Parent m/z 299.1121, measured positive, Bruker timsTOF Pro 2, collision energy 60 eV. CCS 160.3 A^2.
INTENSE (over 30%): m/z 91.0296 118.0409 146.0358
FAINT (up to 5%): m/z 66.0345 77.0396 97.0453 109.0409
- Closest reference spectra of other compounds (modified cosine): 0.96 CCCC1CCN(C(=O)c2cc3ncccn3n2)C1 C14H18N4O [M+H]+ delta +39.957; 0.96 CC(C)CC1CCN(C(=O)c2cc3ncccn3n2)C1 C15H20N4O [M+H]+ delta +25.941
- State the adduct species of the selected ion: [M+H]+
- Anyone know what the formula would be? C13H13F3N4O
- Top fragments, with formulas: 146.0358 C7H4N3O+, 97.0453 C6H6F+
- Structure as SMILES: C1(C(F)(F)F)CCN(C(=O)c2cc3ncccn3n2)CC1
